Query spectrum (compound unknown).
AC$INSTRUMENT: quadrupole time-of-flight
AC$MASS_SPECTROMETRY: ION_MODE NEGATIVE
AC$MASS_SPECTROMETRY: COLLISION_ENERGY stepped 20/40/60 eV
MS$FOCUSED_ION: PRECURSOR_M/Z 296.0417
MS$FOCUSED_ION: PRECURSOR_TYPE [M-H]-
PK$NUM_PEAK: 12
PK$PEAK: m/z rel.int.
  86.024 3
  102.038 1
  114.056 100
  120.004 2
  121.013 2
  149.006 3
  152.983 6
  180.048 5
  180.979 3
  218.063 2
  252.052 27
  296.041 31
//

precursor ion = C13H14NO3S2-
formula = C13H15NO3S2
rdbe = 7
groups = carboxylic acid, amide, thioether, thiophene
smiles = O=C(O)CN(C(=O)C1SCCc2sccc21)C1CC1
